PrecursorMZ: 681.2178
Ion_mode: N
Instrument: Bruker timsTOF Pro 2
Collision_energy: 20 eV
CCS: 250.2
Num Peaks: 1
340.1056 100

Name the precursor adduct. [2M-H]-
Best-fit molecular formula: C16H15N5O4
